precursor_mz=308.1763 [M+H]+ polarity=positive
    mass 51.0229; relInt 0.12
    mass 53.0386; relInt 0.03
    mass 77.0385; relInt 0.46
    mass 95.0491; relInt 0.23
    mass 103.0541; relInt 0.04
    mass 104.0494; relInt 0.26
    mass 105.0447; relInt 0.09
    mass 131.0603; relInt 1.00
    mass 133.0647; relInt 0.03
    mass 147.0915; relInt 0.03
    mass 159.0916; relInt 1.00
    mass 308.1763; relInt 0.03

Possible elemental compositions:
C11H23ClFN7 (+0.9 ppm), C19H21N3O (+1.8 ppm), C11H22F5N3O (+2.3 ppm), C11H25N5O3S (+3.9 ppm), C18H26ClNO (-4.1 ppm); 9 CHNOPSFCl formulas within 5 ppm
Neutral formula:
C19H21N3O
Annotation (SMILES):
CCn1nc(CNC(=O)c2cc(C)cc(C)c2)c2ccccc21
Instrument:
Orbitrap ID-X, MSn scans merged into one pseudo-MS2
Collision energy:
merged NCE 15/20/40/60
